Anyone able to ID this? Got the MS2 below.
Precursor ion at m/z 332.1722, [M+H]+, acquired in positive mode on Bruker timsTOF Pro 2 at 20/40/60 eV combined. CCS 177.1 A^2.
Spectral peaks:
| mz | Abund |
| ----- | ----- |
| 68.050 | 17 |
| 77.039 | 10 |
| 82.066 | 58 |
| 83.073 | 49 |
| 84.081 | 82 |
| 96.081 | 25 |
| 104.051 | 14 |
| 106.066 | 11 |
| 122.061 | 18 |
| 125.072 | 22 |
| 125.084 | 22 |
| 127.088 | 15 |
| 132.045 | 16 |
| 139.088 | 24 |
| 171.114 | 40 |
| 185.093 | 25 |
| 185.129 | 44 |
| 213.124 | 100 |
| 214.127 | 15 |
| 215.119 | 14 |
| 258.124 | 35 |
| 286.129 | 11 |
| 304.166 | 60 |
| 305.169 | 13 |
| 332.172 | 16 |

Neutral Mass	331.1644
Precursor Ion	C16H22N5O3+
Fragments	213.124 C10H17N2O3+, 185.129 C9H17N2O2+, 84.081 C5H10N+, 83.073 C5H9N+, 82.066 C5H8N+
Diagnostic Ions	84.081 = tetrahydropyridinium (piperidine type)
Formula	C16H21N5O3
Rdbe	9
Groups	amide, carbamate, benzene ring, piperidine
Smiles	n1nc2ccccc2n1CC(=O)N1CCCC(NC(=O)OCC)C1
